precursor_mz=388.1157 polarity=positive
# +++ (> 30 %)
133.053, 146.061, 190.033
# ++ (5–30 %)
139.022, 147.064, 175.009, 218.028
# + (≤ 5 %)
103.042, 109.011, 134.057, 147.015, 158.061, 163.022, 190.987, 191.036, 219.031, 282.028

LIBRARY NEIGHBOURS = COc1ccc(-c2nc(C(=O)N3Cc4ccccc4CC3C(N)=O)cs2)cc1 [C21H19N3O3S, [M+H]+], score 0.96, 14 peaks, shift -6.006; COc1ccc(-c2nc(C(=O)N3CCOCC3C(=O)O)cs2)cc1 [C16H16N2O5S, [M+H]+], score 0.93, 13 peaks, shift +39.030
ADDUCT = [M+H]+
FORMULA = C19H21N3O2S2
PRECURSOR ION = C19H22N3O2S2+
FRAGMENTS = 218.028 C11H8NO2S+, 190.033 C10H8NOS+, 175.009 C9H5NOS+, 139.022 C7H7OS+, 109.011 C6H5S+
SMILES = CN(C)C(CNC(=O)c1csc(-c2ccc(OC)cc2)n1)c1ccsc1
INSTRUMENT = Bruker timsTOF Pro 2
COLLISION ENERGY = 60 eV
CCS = 198.5
